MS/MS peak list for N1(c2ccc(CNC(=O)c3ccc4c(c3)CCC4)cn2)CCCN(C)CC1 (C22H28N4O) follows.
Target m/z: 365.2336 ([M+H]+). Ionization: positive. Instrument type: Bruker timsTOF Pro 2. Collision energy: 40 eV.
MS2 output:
<mz>308.177 204.150 280.145 72.081 147.092 145.065 135.092 119.061</mz>
<rel_int>100 32 29 24 19 15 12 6</rel_int>
<annotation>"C19H22N3O+" "C12H18N3+" "C17H18N3O+" "C4H10N+" "C9H11N2+" "C10H9O+" "C8H11N2+" "C7H7N2+"</annotation>
